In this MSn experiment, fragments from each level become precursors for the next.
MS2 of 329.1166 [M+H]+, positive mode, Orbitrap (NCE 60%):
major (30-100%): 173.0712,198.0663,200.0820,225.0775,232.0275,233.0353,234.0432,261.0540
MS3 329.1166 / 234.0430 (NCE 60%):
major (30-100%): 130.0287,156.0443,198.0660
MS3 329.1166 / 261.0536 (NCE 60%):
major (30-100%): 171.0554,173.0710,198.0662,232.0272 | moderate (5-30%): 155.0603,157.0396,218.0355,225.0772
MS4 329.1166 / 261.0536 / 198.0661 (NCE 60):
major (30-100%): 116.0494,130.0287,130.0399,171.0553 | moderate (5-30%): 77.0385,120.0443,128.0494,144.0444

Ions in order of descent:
C17H18ClN4O+, minus C6H9N gives C11H9ClN3O+
C17H18ClN4O+, minus C5H8 gives C12H10ClN4O+, minus CH2ClN gives C11H8N3O+
Q: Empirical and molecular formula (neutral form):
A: C17H17ClN4O
Q: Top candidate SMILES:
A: C1(=O)c2ccccc2N(C2CCCC2)c2nc(Cl)ncc2N1C
